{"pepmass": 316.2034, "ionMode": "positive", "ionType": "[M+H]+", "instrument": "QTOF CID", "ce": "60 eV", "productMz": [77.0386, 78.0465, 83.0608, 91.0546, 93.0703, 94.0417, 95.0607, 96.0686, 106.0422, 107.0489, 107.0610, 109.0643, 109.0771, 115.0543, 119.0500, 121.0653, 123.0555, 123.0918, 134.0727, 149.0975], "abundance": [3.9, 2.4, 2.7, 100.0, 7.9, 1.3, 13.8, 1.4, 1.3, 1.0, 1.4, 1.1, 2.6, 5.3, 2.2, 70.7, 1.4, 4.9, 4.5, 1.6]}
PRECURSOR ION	C18H26N3O2+
FORMULA	C18H25N3O2
GROUPS	methoxy, secondary amine, benzene ring, imidazole
SMILES	COc1ccccc1CC(C)NC1CCOC1c1nccn1C
